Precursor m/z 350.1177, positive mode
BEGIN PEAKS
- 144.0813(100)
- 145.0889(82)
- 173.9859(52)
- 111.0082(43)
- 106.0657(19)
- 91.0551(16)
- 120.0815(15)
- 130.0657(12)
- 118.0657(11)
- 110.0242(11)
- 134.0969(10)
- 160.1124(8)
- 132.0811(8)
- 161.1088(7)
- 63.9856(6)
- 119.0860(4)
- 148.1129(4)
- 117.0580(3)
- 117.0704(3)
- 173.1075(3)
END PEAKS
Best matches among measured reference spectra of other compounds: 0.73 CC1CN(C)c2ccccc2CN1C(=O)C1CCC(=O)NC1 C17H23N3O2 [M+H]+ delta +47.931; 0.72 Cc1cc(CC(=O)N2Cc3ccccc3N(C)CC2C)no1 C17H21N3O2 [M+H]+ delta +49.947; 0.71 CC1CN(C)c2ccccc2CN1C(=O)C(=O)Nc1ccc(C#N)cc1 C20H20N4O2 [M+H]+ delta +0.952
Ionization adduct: [M+H]+
Q: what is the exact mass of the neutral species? 349.1096
Formulas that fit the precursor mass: C16H16F5NO2 (+0.9 ppm), C16H19N3O4S (+2.3 ppm), C14H21FNO6P (+3.9 ppm), C9H24N3O7PS (+9.1 ppm), C12H21FN5O2PS (-9.6 ppm); 87 CHNOPSFCl formulas within 10 ppm
State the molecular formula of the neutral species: C16H19N3O4S
Hallmark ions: 91.0551 = benzyl/tropylium
Putative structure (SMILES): CC1CN(C)c2ccccc2CN1C(=O)c1ccc(S(N)(=O)=O)o1
Instrument: Bruker timsTOF Pro 2
Collision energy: 60 eV
Collision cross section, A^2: 176.5
